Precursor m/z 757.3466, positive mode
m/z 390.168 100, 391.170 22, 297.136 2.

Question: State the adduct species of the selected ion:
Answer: [2M+Na]+
Question: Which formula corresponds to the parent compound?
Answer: C22H25NO4
Question: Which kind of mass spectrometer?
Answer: Bruker timsTOF Pro 2
Question: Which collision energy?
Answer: 40 eV
Question: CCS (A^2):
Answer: 280.1
